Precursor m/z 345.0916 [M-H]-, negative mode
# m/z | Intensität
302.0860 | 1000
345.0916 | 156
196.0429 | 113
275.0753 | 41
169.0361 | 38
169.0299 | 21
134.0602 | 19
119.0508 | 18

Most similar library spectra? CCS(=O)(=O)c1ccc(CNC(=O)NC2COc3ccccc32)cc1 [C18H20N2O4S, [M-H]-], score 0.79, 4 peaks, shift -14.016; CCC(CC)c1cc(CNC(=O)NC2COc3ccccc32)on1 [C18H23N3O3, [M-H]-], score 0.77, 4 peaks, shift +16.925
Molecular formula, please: C17H18N2O4S
Which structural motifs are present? sulfone, urea, benzene ring
Proposed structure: c1cc(CNC(=O)NC2COc3ccccc32)ccc1S(C)(=O)=O
Instrument: Bruker timsTOF Pro 2
Collision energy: 20 eV
CCS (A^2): 177.1
